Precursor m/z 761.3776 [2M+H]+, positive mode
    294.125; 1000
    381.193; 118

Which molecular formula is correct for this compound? C21H24N4O3
Deduce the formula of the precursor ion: C42H49N8O6+
Tentative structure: Cc1ccc(NC(=O)c2ccc(NC3CC3)nc2)cc1C(=O)N1CCOCC1
Instrument: Bruker timsTOF Pro 2
Energy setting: 60 eV
Collision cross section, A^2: 283.6
